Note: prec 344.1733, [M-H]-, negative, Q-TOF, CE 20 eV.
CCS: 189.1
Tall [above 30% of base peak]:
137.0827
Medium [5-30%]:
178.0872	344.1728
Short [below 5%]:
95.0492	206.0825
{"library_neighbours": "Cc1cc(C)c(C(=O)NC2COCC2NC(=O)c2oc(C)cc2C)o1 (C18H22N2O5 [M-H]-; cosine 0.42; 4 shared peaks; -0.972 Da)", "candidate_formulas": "C17H23N5O3 (+1.4 ppm), C14H27ClF3N3O (+3.2 ppm), C9H28ClN9OS (-5.9 ppm), C14H29F2NO4S (+5.9 ppm); 37 CHNOPSFCl formulas within 10 ppm", "formula": "C17H23N5O3", "smiles": "CCOc1cc(CNC(=O)N2CCn3nc(C)nc3C2)ccc1OC", "name": "N-[(3-ethoxy-4-methoxyphenyl)methyl]-2-methyl-5H,6H,7H,8H-[1,2,4]triazolo[1,5-a]pyrazine-7-carboxamide"}
